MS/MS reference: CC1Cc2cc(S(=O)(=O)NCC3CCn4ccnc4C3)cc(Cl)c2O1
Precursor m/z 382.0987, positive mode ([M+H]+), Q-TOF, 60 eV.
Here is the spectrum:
121.0765 <100> "C7H9N2+"
167.0265 <19> "C9H8ClO+"
103.0547 <17> "C8H7+"
183.0208 <11>
132.0580 <8>
119.0594 <8> "C7H7N2+"
131.0499 <6> "C9H7O+"
83.0611 <6> "C4H7N2+"
135.0920 <5> "C8H11N2+"
107.0610 <5> "C6H7N2+"
77.0394 <4> "C6H5+"
81.0455 <4> "C4H5N2+"
106.0531 <4> "C6H6N2+"
133.0766 <3> "C8H9N2+"
139.0314 <3> "C8H8Cl+"
123.0901 <3> "C7H11N2+"
